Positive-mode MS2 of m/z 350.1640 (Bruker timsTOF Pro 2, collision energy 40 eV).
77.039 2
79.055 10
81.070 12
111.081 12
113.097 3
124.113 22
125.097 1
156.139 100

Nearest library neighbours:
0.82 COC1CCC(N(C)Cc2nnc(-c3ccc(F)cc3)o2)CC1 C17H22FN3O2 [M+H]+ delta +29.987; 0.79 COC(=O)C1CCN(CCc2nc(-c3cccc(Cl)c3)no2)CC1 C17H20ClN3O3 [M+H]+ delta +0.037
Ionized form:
[M+H]+
Which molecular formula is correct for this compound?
C18H24ClN3O2
Note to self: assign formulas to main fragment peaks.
156.139 C9H18NO+, 124.113 C8H14N+, 111.081 C7H11O+, 81.070 C6H9+, 79.055 C6H7+
Loss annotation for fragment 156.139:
C9H7ClN2O
What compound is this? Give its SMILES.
COCC1CCCCN(CCc2nc(-c3cccc(Cl)c3)no2)C1
